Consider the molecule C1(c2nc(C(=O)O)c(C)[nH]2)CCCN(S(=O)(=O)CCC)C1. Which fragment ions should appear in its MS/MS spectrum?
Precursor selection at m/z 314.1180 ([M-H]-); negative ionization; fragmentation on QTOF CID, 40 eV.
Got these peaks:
M/Z:
162.1037; 164.1195; 208.1097
rel_int:
56; 999; 85
label:
C9H12N3-; C9H14N3-; C10H14N3O2-
CCS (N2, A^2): 167.0
